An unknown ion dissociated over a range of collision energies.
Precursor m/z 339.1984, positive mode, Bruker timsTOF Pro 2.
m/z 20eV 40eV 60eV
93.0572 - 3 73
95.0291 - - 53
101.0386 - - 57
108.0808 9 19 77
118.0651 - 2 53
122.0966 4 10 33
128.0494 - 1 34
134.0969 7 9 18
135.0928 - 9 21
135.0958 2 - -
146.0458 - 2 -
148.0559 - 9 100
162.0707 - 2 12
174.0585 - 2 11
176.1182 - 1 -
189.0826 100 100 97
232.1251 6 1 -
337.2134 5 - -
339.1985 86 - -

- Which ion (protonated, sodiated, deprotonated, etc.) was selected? [M+H]+
- Predicted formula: C20H23FN4
- SMILES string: CCc1cnccc1C(C)NCc1cn(-c2cccc(F)c2)nc1C
